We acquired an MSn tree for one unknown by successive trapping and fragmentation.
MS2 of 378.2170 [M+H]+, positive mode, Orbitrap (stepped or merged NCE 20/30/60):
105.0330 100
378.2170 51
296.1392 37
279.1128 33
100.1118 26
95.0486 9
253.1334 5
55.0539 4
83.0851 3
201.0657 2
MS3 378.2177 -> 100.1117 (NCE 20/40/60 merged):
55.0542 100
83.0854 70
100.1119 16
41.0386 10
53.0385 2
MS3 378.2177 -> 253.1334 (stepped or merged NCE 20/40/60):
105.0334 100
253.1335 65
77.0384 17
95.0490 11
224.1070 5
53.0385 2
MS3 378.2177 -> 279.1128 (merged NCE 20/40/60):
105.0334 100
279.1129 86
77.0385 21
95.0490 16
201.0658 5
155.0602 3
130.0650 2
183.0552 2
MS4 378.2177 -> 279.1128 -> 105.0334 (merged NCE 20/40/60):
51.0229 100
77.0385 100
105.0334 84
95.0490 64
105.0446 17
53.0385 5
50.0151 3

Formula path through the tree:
C23H28N3O2+ -(C17H14N2O2)-> C6H14N+
C23H28N3O2+ -(C7H11NO)-> C16H17N2O+
C23H28N3O2+ -(C6H13N)-> C17H15N2O2+ -(C10H10N2O)-> C7H5O+
FORMULA	C23H27N3O2
SMILES	O=C(Nc1ccc2c(c1)CN(C(=O)c1ccccc1)CC2)NC1CCCCC1
